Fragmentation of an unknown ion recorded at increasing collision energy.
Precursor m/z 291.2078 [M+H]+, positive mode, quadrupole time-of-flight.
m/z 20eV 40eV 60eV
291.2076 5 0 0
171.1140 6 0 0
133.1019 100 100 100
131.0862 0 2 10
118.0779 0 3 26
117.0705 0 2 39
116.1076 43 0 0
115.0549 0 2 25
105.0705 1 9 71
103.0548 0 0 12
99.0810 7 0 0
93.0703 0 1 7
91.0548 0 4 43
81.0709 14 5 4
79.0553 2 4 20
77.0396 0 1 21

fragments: 133.1019 C10H13+, 118.0779 C9H10+, 117.0705 C9H9+, 116.1076 C6H14NO+, 115.0549 C9H7+, 105.0705 C8H9+, 103.0548 C8H7+, 91.0548 C7H7+
formula: C17H26N2O2
smiles: Cc1cc(C)c(CNC(=O)NC2CC(CCO)C2)c(C)c1
